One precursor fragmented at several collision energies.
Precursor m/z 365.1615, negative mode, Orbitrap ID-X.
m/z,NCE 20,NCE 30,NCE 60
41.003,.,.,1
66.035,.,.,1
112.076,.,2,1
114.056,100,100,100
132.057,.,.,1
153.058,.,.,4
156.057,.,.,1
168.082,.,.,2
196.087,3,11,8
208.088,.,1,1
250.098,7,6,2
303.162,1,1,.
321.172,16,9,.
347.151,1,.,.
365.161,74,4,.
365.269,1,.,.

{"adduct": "[M-H]-", "fragments": "321.172 C19H21N4O-, 196.087 C12H10N3-, 114.056 C5H8NO2-", "formula": "C20H22N4O3", "smiles": "Cc1nc2c3ccccc3nn2c(C)c1CCC(=O)N1CCCC1C(=O)O"}
